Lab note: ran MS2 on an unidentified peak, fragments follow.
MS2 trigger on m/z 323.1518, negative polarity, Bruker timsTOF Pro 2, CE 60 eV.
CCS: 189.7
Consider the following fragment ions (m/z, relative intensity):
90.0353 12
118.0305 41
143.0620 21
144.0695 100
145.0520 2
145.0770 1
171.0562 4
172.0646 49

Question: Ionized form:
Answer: [M-H]-
Question: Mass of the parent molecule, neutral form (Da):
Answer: 324.1586
Question: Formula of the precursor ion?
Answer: C18H19N4O2-
Question: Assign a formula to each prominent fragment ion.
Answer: 172.0646 C10H8N2O-; 171.0562 C10H7N2O-; 144.0695 C9H8N2-; 143.0620 C9H7N2-; 118.0305 C7H4NO-; 90.0353 C6H4N-
Question: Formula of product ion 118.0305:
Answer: C7H4NO-
Question: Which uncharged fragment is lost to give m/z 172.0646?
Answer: C8H11N2O
Question: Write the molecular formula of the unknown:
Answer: C18H20N4O2
Question: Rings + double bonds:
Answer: 11
Question: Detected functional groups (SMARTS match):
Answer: amide; methoxy; nitrile; benzene ring; imidazole
Question: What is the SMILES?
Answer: COc1cccc(-c2nc(C(=O)NC3CCC(C#N)C3)c(C)[nH]2)c1
